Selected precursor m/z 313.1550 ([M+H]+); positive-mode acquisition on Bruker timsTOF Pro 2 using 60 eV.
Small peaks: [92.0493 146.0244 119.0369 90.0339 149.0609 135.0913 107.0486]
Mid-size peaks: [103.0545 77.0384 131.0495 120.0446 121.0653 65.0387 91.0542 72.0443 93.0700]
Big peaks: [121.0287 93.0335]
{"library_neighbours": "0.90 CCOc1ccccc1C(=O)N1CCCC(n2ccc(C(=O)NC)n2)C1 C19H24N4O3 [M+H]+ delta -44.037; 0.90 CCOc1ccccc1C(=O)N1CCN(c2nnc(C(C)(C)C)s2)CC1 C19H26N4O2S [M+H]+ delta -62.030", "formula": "C18H20N2O3", "groups": "amide; benzene ring", "smiles": "c1cc(NC(=O)c2ccccc2OCC)ccc1C(=O)N(C)C"}
